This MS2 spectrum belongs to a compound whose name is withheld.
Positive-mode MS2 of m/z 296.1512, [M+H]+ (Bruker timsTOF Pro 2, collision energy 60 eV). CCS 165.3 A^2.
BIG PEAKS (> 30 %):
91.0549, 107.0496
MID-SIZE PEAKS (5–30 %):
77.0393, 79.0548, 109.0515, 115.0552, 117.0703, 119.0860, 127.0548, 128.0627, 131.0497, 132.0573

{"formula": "C16H17N5O", "smiles": "Cc1cc(NCC2CCOc3ccccc32)n2ncnc2n1"}
